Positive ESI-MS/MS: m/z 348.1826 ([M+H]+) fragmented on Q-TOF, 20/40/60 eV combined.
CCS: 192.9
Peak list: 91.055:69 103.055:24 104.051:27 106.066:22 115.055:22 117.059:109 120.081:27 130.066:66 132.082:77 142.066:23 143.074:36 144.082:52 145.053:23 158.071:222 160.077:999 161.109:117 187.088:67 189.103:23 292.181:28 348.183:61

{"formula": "C20H21N5O", "smiles": "Cc1ccc(-n2cc(C(=O)N3CCN(c4ccccc4)CC3)nn2)cc1"}
